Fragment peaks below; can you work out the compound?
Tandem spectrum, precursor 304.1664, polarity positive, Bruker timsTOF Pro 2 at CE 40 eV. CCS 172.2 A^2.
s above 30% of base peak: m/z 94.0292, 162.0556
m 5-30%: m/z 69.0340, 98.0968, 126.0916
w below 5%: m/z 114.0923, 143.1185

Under [M+H]+, neutral M equals 304.1664 - 1.0073 = 303.1591 Da.
Accurate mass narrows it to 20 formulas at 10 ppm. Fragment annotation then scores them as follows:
C9H21N9OS +0.5 ppm, 100%
C16H21N3O3 +2.7 ppm, 100%
C11H22ClN7O +5.6 ppm, 100%
Equal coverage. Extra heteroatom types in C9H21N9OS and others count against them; C16H21N3O3 stands (+2.7 ppm, RDBE 8).
Observed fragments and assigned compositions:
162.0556 C9H8NO2+, loss of C7H14N2O
126.0916 C7H12NO+, loss of C9H10N2O2
98.0968 C6H12N+, loss of C10H10N2O3
94.0292 C5H4NO+, loss of C11H18N2O2
69.0340 C4H5O+, loss of C12H17N3O2
Observed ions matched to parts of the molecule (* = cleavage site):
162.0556 *Cc1nc(-c2ccco2)oc1C
98.0968 *C1CCC(C)N(*)C1
94.0292 *Cc1nc(*)oc1C
69.0340 *c1ccco1
Final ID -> Cc1oc(-c2ccco2)nc1CN1CC(C(N)=O)CCC1C | C16H21N3O3
